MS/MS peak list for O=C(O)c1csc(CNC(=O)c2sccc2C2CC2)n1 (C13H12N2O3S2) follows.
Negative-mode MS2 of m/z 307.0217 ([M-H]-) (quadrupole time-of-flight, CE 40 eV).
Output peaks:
strong (>30%): 222.0053 190.0333 113.0175 [C4H5N2S-] 112.0091 71.9916 111.0020 [C4H3N2S-]
medium (5-30%): 70.9834 123.0273 [C7H7S-]
CCS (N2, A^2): 169.3
